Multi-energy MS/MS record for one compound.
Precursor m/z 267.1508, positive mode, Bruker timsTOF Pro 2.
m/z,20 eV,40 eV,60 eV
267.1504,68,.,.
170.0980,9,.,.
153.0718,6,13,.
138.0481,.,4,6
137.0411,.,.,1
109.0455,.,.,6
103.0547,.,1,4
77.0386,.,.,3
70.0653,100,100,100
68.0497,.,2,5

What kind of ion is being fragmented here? [M+H]+. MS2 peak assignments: 153.0718 C9H10FO+; 70.0653 C4H8N+. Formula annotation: C14H19FN2O2. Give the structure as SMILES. COc1cc(CCNC(=O)C2CCCN2)ccc1F.
